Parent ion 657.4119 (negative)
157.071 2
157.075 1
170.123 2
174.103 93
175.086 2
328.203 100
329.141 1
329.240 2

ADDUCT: [2M-H]-
FORMULA: C19H27N3O2
SMILES: CCC(NC(=O)CCCC1CCOCC1)c1nc2ccccc2[nH]1
INSTRUMENT: Bruker timsTOF Pro 2
COLLISION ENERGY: 60 eV
CCS: 257.9
